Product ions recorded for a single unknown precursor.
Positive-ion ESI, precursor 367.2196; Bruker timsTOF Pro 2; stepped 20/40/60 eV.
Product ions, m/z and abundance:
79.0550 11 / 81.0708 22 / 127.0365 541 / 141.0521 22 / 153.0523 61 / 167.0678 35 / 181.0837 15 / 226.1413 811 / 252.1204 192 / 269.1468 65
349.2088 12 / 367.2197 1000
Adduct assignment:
[M+H]+
Q: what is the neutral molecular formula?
C20H28F2N2O2
Enter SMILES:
O=C(NC1CCC(O)CC1)N1CCC(CCc2ccc(F)cc2F)CC1
